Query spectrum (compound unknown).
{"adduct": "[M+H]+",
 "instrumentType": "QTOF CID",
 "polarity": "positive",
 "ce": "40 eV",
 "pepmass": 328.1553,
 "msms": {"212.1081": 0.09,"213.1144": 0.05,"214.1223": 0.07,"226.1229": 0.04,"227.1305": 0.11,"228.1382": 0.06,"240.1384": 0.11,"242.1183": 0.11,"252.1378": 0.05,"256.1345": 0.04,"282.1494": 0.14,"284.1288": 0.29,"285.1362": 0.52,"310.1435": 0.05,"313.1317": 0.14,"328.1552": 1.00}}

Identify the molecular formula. C19H21NO4
What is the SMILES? COc1cc(C)c(-c2cncc(C3OCCC3C(=O)O)c2)c(C)c1
Library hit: rac-(2R,3R)-2-[5-(4-methoxy-2,6-dimethylphenyl)pyridin-3-yl]oxolane-3-carboxylic acid
